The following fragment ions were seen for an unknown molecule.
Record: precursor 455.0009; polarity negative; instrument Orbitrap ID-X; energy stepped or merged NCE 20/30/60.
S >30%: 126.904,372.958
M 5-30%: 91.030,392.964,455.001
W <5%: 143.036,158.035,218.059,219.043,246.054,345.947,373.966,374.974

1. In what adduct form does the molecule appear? [M-H]-
2. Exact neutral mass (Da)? 456.0095
3. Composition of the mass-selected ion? C16H13FIN4O3-
4. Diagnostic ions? 126.904 = iodide
5. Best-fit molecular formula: C16H14FIN4O3
6. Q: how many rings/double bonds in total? 11
7. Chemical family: Organoheterocyclic compounds > Imidazopyridines
8. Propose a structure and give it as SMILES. C(O)CONC(=O)c1ccc2cncn2c1Nc1ccc(I)cc1F
